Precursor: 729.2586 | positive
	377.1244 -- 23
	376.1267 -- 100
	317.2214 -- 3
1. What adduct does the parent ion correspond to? [2M+Na]+
2. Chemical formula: C17H18F3N3O2
3. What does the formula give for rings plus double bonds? 9
4. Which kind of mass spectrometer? Bruker timsTOF Pro 2
5. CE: 20 eV
6. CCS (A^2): 283.8
